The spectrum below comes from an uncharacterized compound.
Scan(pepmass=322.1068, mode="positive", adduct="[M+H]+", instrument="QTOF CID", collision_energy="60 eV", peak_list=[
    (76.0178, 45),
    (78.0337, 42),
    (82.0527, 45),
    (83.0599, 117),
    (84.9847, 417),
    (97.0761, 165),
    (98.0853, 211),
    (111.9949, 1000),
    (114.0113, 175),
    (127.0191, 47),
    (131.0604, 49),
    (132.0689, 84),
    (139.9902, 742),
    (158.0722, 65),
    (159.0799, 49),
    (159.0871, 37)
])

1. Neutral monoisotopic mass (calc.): 321.0993
2. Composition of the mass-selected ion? C14H17ClN5O2+
3. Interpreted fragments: 139.9902 C6H3ClNO+; 114.0113 C5H5ClN+; 111.9949 C5H3ClN+; 98.0853 C5H10N2+; 97.0761 C5H9N2+
4. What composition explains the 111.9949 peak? C5H3ClN+
5. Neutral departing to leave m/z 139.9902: C8H14N4O
6. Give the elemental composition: C14H16ClN5O2
7. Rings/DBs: 9
8. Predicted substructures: amide, tertiary amine, pyridine, piperazine, aryl chloride
9. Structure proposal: Cc1noc(C2CN(C(=O)c3ccncc3Cl)CCN2C)n1
